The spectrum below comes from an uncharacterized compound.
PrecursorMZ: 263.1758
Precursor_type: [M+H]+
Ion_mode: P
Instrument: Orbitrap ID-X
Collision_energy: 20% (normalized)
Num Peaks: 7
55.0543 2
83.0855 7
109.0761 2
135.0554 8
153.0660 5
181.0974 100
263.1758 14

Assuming [M+H]+, subtracting the adduct gives 263.1758 - 1.0073 = 262.1685 Da for the neutral.
Entry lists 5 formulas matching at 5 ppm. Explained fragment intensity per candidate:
C8H22N8S -1.1 ppm, 9%
C15H22N2O2 +1.5 ppm, 100%
C12H23FN2O3 -2.9 ppm, 7%
C10H23ClN6 +4.8 ppm, 7%
C13H27O3P -4.8 ppm, 7%
m/z 135.0554 fits C7H7N2O+ from C15H22N2O2 but has no sub-formula in C8H22N8S.
Taking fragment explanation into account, C15H22N2O2 ranks highest (+1.5 ppm; RDBE 6).
Breaking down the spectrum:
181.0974 C9H13N2O2+, loss of C6H10
153.0660 C7H9N2O2+, loss of C8H14
135.0554 C7H7N2O+, loss of C8H16O
83.0855 C6H11+, loss of C9H12N2O2
Observed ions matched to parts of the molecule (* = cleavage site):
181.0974 *Nc1ccc(C(=O)OCC)cc1N
153.0660 *Nc1ccc(C(=O)O*)cc1N
135.0554 *Nc1ccc(C(*)=O)cc1N
83.0855 *C1CCCCC1
Pretty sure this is Ferrostatin-1, C15H22N2O2, SMILES CCOC(=O)c1ccc(NC2CCCCC2)c(N)c1.
